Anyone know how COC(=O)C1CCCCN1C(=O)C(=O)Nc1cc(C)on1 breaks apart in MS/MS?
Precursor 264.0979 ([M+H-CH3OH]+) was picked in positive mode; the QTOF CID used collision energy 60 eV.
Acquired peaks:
BIG PEAKS, > 30 %: 84.081 | MID-SIZE PEAKS, 5–30 %: 125.038; 125.034; 70.031; 69.992; 69.008 | SMALL PEAKS, ≤ 5 %: 169.062; 82.063; 68.052; 67.055
Collision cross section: 152.6
